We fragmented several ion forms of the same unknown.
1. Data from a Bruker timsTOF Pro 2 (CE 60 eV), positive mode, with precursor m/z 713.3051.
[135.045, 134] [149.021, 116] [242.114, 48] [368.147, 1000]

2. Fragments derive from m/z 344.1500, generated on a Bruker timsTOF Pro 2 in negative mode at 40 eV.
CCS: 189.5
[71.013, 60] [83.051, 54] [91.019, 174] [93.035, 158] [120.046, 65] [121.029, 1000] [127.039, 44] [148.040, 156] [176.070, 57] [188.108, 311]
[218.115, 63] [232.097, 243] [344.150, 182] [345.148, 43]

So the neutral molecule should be 345.1579 from 713.3051 as [2M+Na]+, 345.1573 from 344.1500 as [M-H]-.
1. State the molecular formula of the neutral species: C19H23NO5
2. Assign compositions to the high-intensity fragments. from the [M-H]- precursor, 232.097 C13H14NO3-; 188.108 C12H14NO-; 121.029 C7H5O2-; 93.035 C6H5O-; 91.019 C6H3O-
3. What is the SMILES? C1(N(Cc2ccc3c(c2)OCO3)C(=O)C2CC(C(=O)O)C2)CCCC1
